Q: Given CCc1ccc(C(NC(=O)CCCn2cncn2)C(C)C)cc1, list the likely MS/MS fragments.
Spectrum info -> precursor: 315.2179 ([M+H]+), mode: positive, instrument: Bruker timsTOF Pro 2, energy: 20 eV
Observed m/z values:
  315.2185  3 "C18H27N4O+"
  246.1859  23 "C16H24NO+"
  161.1331  100 "C12H17+"
  155.0931  2 "C6H11N4O+"
  119.0858  12 "C9H11+"
  86.0601  29 "C4H8NO+"
CCS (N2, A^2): 172.5
